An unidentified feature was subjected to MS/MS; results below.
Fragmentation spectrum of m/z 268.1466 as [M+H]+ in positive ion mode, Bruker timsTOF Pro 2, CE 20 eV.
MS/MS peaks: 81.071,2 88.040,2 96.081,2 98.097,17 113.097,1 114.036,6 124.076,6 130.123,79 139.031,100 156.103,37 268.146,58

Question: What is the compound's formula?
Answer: C13H18FN3O2
Question: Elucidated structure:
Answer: n1ccc(NC(=O)N2CCC(COC)CC2)c(F)c1
